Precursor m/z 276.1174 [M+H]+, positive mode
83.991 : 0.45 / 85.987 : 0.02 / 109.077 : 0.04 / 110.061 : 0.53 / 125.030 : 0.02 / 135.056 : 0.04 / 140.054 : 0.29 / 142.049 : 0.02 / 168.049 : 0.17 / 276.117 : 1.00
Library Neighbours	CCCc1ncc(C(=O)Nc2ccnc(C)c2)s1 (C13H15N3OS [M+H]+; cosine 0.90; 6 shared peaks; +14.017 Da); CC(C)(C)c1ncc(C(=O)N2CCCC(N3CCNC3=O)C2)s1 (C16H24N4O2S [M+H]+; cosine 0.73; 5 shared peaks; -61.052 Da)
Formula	C14H17N3OS
Groups	amide; pyridine; thiazole
Smiles	Cc1cc(NC(=O)c2cnc(C(C)(C)C)s2)ccn1
Name	2-tert-butyl-N-(2-methylpyridin-4-yl)-1,3-thiazole-5-carboxamide
Instrument	Bruker timsTOF Pro 2
Collision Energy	20/40/60 eV combined
Ccs	173.0
